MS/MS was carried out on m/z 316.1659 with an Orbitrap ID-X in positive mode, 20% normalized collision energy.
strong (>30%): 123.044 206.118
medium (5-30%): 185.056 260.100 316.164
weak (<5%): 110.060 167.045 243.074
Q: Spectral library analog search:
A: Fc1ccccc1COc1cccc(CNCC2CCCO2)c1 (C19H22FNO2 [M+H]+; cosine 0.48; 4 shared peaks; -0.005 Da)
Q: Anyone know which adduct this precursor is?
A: [M+H]+
Q: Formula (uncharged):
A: C17H21N3O3
Q: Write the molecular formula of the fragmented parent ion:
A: C17H22N3O3+
Q: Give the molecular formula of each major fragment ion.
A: 206.118 C12H16NO2+; 123.044 C7H7O2+
Q: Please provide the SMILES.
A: Cc1ccc(OC2CCCN(C(=O)c3cc(C)oc3C)C2)nn1
